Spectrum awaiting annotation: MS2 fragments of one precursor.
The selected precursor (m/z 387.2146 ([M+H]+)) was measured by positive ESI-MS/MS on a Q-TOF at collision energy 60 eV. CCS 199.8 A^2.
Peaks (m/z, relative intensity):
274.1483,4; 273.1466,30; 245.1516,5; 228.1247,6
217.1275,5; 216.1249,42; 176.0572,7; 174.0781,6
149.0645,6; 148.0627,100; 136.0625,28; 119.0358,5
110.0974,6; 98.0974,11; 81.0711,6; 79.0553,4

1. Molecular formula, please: C19H26N6O3
2. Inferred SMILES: c12ncnc(N3CC(=O)NC4CCCCC43)c1ncn2C1CC(CO)(CO)C1
